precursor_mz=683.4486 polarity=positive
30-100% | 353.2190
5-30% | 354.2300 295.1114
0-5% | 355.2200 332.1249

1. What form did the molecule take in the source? [2M+Na]+
2. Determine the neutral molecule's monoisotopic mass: 330.2307
3. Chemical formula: C20H30N2O2
4. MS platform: Bruker timsTOF Pro 2
5. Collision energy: stepped 20/40/60 eV
6. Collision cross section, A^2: 247.2
